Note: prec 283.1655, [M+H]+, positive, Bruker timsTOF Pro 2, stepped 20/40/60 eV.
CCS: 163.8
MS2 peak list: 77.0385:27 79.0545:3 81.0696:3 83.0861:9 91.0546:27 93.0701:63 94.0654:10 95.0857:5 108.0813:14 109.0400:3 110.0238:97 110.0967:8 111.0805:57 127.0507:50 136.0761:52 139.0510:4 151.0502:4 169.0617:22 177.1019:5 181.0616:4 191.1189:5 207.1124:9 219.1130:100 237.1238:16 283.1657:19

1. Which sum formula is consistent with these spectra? C14H22N2O4
2. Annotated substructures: amide; alcohol
3. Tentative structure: CCOC1CC(CO)(NC(=O)c2cc(C)on2)C1(C)C
4. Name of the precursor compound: N-[3-ethoxy-1-(hydroxymethyl)-2,2-dimethylcyclobutyl]-5-methyl-1,2-oxazole-3-carboxamide
